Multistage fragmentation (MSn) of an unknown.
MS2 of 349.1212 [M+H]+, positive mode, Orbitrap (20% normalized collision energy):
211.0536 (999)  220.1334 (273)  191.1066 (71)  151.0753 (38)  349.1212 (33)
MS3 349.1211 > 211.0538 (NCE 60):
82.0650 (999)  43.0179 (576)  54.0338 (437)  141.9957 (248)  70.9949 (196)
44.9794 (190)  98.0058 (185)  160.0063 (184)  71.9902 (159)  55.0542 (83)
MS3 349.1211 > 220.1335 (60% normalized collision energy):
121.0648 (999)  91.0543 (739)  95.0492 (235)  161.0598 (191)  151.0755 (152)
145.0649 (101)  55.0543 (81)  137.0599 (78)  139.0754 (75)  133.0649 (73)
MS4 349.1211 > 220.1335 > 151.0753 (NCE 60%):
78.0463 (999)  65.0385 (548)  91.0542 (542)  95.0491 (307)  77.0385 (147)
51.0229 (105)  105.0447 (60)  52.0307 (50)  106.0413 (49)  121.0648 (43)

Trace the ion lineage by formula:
C17H21N2O4S+ -(C8H10O2)-> C9H11N2O2S+
C17H21N2O4S+ -(C4H3NO2S)-> C13H18NO2+ -(C4H7N)-> C9H11O2+
Formula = C17H20N2O4S
Smiles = COc1ccc(C2CCCN2Cc2nc(C(=O)O)cs2)c(OC)c1
Name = 2-{[2-(2,4-dimethoxyphenyl)pyrrolidin-1-yl]methyl}-1,3-thiazole-4-carboxylic acid
